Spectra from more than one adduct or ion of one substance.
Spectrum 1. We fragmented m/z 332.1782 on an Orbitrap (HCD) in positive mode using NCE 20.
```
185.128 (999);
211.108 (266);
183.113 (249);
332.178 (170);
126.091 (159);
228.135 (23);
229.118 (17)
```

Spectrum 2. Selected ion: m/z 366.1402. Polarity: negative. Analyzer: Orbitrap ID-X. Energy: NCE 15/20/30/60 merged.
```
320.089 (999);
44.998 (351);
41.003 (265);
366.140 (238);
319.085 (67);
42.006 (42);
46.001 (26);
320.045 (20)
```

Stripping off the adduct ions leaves 331.1709 from 332.1782 as [M+H]+; 331.1708 from 366.1402 as [M+Cl]-.
Q: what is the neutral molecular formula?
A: C15H23F2N3O3
Q: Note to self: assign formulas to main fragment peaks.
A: from the [M+Cl]- precursor, 41.003 C2HO-
Q: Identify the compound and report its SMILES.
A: CNC(=O)C12CCOCC1CN(C(=O)NC1CCC(F)(F)C1)C2
